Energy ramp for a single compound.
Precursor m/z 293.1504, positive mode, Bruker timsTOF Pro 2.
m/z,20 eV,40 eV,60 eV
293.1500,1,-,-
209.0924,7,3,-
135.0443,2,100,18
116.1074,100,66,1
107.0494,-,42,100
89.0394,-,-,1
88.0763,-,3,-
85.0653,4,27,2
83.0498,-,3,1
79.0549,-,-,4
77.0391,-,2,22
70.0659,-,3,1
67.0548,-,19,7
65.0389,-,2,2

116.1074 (C6H14NO+) dominates at low energy and 107.0494 (C7H7O+) at high energy.
What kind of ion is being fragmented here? [M+H]+
Label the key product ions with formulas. 135.0443 C8H7O2+, 116.1074 C6H14NO+, 107.0494 C7H7O+, 85.0653 C5H9O+, 77.0391 C6H5+, 67.0548 C5H7+
What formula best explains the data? C15H20N2O4
Which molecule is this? 4-({[methyl(oxan-4-yl)carbamoyl]amino}methyl)benzoic acid
2D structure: CN(C(=O)NCc1ccc(C(=O)O)cc1)C1CCOCC1
